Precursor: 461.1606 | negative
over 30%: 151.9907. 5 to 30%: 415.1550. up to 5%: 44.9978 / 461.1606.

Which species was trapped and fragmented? [M+HCOO]-
What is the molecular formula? C21H25ClN4O3
Assigned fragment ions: 415.1550 C21H24ClN4O3-; 151.9907 C7H3ClNO-
In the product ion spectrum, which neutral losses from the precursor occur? CH2O2 (formic acid from the adduct) to 415.1550
What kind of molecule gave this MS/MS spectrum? Benzenoids > Phenol ethers
Suggested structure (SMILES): CC1(C)C(NC(=O)c2cnn(CCO)c2)C(C)(C)C1Oc1ccc(C#N)c(Cl)c1
Putative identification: Androgen receptor antagonist 1
Instrument: Orbitrap ID-X
Energy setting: NCE 20%
